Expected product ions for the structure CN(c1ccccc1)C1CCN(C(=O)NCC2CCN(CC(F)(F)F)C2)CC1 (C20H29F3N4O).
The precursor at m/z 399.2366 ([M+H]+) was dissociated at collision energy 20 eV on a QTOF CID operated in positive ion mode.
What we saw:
strong (>30%): 399.2380 209.0902 191.1547
medium (5-30%): 84.0809
weak (<5%): 164.0683
